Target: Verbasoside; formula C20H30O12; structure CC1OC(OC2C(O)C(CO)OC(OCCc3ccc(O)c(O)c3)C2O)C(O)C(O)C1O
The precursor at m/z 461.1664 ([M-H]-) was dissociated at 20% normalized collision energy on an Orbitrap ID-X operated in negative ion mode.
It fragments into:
{"peakList": [[113.0240, 11], [135.0447, 9], [161.0453, 6], [315.1074, 3], [461.1667, 100]]}
